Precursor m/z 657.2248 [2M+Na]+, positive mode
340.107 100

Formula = C16H16FN3O3
Precursor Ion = C32H32F2N6NaO6+
Instrument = Bruker timsTOF Pro 2
Collision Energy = 40 eV
Ccs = 236.2
